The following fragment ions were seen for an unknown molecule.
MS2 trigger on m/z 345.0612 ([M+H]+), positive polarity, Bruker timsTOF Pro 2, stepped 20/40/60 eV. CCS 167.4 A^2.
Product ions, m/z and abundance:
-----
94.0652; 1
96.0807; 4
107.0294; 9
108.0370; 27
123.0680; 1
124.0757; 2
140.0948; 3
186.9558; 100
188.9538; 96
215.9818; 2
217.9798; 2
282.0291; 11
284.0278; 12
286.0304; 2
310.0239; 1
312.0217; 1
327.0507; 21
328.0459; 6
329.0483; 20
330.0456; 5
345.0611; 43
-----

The [M+H]+ assignment implies a neutral mass of 345.0612 - 1.0073 = 344.0539 Da.
The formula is C14H18BrFN2O2 (+1.0 ppm, RDBE 6).
Fragment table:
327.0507 C14H17BrFN2O+, loss of water (H2O)
282.0291 C13H14BrFN+, loss of CH5NO2
186.9558 C7H5BrF+, loss of C7H14N2O2
108.0370 C7H5F+, loss of C7H14BrN2O2
107.0294 C7H4F+, loss of C7H15BrN2O2
96.0807 C6H10N+, loss of C8H9BrFNO2
For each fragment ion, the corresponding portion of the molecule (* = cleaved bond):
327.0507 *C1(CC(N)=O)CCCN(Cc2ccc(Br)cc2F)C1
282.0291 *CC1(*)CCCN(Cc2ccc(Br)cc2F)C1
186.9558 *Cc1ccc(Br)cc1F
108.0370 *Cc1ccc(*)cc1F
Spectrum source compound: C1CN(Cc2ccc(Br)cc2F)CC(O)(CC(N)=O)C1, C14H18BrFN2O2.
